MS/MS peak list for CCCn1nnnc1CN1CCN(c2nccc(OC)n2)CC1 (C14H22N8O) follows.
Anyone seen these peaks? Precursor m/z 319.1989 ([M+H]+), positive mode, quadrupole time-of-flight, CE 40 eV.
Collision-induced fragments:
80.050: 21, 82.065: 109, 95.061: 24, 109.040: 50, 126.067: 124, 138.066: 33, 150.066: 41, 152.082: 682, 164.082: 32, 176.082: 52, 178.098: 999, 192.101: 25, 207.125: 192
CCS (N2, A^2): 171.9
